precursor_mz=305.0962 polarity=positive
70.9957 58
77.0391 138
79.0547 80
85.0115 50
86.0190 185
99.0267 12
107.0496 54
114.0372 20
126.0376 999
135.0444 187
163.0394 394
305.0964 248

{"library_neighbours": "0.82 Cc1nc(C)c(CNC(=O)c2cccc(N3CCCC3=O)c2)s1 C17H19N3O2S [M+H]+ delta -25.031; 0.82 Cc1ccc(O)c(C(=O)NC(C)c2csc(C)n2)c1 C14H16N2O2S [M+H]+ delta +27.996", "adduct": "[M+H]+", "formula": "C15H16N2O3S", "fragments": "163.0394 C9H7O3+; 135.0444 C8H7O2+; 126.0376 C6H8NS+; 107.0496 C7H7O+; 79.0547 C6H7+; 77.0391 C6H5+", "diagnostic_ions": "77.0391 = phenyl", "smiles": "Cc1cc(C(=O)O)cc(C(=O)NCc2nc(C)c(C)s2)c1", "instrument": "Bruker timsTOF Pro 2", "collision_energy": "20/40/60 eV combined", "ccs": "176.9"}
